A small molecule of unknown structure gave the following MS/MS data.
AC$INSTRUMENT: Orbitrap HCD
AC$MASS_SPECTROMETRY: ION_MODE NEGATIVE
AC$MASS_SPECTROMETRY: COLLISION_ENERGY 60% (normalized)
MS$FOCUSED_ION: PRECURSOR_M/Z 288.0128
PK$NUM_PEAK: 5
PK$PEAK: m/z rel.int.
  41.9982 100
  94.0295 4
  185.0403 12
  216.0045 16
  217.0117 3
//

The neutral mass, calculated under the [M-H]- assumption, is 288.0128 + 1.0073 = 289.0201 Da.
formula_candidates=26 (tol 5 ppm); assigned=C14H8FNO3S; error=-2.8 ppm; rdbe=11
Assign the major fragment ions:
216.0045 C12H5FOS-, loss of C2H2NO2
185.0403 C12H6FO-, loss of C2HNO2S
41.9982 CNO-, loss of C13H7FO2S; cyanate
Parts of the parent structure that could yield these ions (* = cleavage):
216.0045 *SC(*)=Cc1ccc(-c2ccc(F)cc2)o1
185.0403 *C(*)=Cc1ccc(-c2ccc(F)cc2)o1
We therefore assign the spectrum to O=C1NC(=O)C(=Cc2ccc(-c3ccc(F)cc3)o2)S1, a compound of formula C14H8FNO3S.
Alternative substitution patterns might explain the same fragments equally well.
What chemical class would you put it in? Organoheterocyclic compounds > Azolidines > Thiazolidines
